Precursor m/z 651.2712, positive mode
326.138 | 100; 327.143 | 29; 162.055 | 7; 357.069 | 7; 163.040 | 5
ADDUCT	[2M+H]+
NEUTRAL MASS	325.1314
FORMULA	C19H19NO4
NAME	1-(2,3-dihydro-1,4-benzodioxine-6-carbonyl)-4-methyl-1,2,3,4-tetrahydroquinolin-8-ol
SMILES	CC1CCN(C(=O)c2ccc3c(c2)OCCO3)c2c(O)cccc21
INSTRUMENT	Bruker timsTOF Pro 2
COLLISION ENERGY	40 eV
CCS	238.7
